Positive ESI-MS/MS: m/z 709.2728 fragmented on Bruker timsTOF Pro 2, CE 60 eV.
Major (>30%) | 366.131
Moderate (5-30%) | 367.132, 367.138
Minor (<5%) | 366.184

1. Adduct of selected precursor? [2M+Na]+
2. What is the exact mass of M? 343.1420
3. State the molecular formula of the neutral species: C19H21NO5
